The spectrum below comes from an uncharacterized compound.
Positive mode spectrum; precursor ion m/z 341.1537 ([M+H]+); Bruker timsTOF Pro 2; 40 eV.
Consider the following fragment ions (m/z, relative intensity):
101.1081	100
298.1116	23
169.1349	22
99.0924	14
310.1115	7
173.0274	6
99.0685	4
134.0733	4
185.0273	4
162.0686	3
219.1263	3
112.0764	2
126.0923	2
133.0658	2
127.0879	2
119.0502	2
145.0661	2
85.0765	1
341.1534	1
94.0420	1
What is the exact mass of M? 340.1457
Parent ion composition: C16H25N2O4S+
Fragment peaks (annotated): 298.1116 C14H20NO4S+, 169.1349 C9H17N2O+, 101.1081 C5H13N2+
Which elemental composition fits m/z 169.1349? C9H17N2O+
How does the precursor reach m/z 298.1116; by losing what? C2H5N
Anyone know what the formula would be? C16H24N2O4S
Ring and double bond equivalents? 6
Does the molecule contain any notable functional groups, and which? amide; tertiary amine; benzene ring; piperazine
Suggested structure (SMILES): CN1CCN(C(=O)CCCOc2ccc(S(C)(=O)=O)cc2)CC1
